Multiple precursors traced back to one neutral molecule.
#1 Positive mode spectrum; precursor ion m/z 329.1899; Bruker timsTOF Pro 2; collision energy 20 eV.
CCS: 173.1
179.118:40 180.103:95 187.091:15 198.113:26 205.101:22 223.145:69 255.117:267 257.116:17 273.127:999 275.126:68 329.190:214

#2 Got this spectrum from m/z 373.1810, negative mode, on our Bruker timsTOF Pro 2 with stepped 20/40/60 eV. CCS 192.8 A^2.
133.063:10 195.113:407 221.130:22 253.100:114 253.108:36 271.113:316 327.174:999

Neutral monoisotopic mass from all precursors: 328.1826 from 329.1899 as [M+H]+; 328.1828 from 373.1810 as [M+HCOO]-.
{"formula": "C16H28N2O3S", "fragments": "from the [M+HCOO]- precursor, 327.174 C16H27N2O3S-; 271.113 C12H19N2O3S-; 195.113 C10H15N2O2-", "smiles": "CC(C)(C)S(=O)CCNC(=O)C1CCCN(C(=O)C2CC2)C1"}
